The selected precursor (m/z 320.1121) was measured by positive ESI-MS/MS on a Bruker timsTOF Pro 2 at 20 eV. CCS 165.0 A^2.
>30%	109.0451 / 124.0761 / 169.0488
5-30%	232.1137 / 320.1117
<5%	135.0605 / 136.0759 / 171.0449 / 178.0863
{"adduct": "[M+H]+", "formula": "C17H18FNO2S", "smiles": "COc1ccccc1NC(=O)C(C)SCc1ccccc1F"}
